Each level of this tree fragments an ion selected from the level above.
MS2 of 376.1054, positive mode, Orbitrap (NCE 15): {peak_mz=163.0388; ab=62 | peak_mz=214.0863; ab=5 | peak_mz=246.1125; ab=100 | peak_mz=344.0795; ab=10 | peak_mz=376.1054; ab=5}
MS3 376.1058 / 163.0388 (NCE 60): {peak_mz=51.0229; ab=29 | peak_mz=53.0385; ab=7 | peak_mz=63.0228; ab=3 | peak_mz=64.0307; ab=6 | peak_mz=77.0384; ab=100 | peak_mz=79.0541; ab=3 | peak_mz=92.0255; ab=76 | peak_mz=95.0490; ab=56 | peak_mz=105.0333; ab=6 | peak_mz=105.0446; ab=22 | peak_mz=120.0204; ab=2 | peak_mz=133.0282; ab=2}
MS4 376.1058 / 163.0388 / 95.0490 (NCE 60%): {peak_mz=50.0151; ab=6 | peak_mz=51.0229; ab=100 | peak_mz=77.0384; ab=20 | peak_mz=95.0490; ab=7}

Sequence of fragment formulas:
C18H19ClN3O4+, minus C9H12ClN3O gives C9H7O3+, minus C3O2 gives C6H7O+
1. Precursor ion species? [M+H]+
2. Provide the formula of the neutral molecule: C18H18ClN3O4
3. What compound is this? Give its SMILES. COC(=O)c1ccccc1C(=O)N1CCCC(Oc2ncc(Cl)cn2)C1
